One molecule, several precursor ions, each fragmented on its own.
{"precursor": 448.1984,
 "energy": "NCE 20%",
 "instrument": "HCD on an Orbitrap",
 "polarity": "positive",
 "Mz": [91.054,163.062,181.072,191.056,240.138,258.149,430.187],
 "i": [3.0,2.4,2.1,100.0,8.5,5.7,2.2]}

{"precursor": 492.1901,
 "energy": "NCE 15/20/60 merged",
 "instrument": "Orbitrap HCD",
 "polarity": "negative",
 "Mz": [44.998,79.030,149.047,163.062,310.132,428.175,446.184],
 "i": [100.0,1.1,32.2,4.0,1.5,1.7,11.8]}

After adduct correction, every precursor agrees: 447.1911 from 448.1984 as [M+H]+; 447.1919 from 492.1901 as [M+HCOO]-.
Provide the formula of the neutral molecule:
C24H25N5O4
Annotate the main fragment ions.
from the [M+HCOO]- precursor, 446.184 C24H24N5O4-, 163.062 C7H7N4O-, 149.047 C6H5N4O-
Connectivity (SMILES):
COc1cccc(C(O)CN(Cc2ccccc2)C(=O)Cn2cnc3c(cnn3C)c2=O)c1
